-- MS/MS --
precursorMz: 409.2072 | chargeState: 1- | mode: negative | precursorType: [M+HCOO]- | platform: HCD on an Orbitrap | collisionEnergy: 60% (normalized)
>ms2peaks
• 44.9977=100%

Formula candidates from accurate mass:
C16H27F3N4O2 (+1.1 ppm), C13H28F4N4O3 (-2.1 ppm), C12H29N8O3P (-2.8 ppm); 19 CHNOPSFCl formulas within 5 ppm
Elemental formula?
C16H27F3N4O2
Which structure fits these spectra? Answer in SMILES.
CC(=O)N1CCC(CNC(=O)N2CCCN(CC(F)(F)F)CC2)CC1
